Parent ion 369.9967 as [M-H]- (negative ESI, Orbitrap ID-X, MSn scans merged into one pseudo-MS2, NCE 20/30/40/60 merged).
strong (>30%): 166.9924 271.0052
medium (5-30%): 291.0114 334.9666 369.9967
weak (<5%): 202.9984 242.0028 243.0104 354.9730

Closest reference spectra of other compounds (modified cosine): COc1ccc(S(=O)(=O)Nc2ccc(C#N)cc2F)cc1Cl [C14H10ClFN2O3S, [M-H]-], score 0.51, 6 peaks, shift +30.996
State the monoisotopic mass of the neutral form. 371.0051
Composition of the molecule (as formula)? C13H7F6NO3S
Peak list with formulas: 354.9730 C12H3F6NO3S-; 334.9666 C12H2F5NO3S-
List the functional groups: methoxy, aniline nitrogen, sulfonamide, benzene ring, aryl fluoride
Enter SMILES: COc1ccc(NS(=O)(=O)c2c(F)c(F)c(F)c(F)c2F)cc1F
What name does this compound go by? Batabulin
